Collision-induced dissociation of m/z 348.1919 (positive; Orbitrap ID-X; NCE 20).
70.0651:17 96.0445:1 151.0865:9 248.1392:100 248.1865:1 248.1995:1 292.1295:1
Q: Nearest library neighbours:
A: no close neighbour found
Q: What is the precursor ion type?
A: [M+H]+
Q: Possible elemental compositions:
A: C18H25N3O4 (+0.3 ppm), C11H22F5N7 (-3.1 ppm), C13H25F4N3O3 (+4.1 ppm), C19H26FN3S (+4.3 ppm); 20 CHNOPSFCl formulas within 5 ppm
Q: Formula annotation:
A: C18H25N3O4
Q: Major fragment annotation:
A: 248.1392 C13H18N3O2+; 151.0865 C8H11N2O+; 70.0651 C4H8N+
Q: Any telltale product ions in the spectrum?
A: 70.0651 = pyrrolinium (proline/pyrrolidine immonium)
Q: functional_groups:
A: amide, carbamate, pyridine, pyrrolidine
Q: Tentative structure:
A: CC(C)(C)OC(=O)N1CCCC1C(=O)N1CC(Oc2cccnc2)C1
